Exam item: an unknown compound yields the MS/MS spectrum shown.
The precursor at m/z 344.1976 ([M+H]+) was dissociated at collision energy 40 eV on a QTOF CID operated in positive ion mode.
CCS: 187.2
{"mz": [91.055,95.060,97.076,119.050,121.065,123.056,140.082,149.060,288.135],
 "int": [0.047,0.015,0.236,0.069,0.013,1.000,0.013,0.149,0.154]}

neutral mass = 343.1896
precursor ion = C19H26N3O3+
fragments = 288.135 C15H18N3O3+, 149.060 C9H9O2+, 123.056 C6H7N2O+, 119.050 C8H7O+, 97.076 C5H9N2+
neutral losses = C4H8 (butene) to 288.135
diagnostic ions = 91.055 = benzyl/tropylium
formula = C19H25N3O3
rdbe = 9
groups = amide, benzene ring, pyrazole
name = N-[2-(1,3-dioxaindan-5-yl)ethyl]-1-tert-butyl-3,5-dimethyl-1H-pyrazole-4-carboxamide
smiles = Cc1nn(C(C)(C)C)c(C)c1C(=O)NCCc1ccc2c(c1)OCO2
